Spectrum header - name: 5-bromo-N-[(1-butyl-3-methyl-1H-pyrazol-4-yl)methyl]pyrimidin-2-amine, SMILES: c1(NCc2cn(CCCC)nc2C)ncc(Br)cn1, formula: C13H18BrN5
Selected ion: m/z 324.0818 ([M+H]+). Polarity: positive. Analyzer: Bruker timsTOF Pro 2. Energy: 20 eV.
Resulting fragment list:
[(83.0612, 4)(C4H7N2+) (95.0612, 5)(C5H7N2+) (109.0765, 2)(C6H9N2+) (139.1235, 85)(C8H15N2+) (151.1234, 40)(C9H15N2+) (185.9666, 18)(C5H5BrN3+) (268.0188, 3)(C9H11BrN5+) (324.0827, 100)(C13H19BrN5+)]
Ion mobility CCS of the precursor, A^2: 172.5
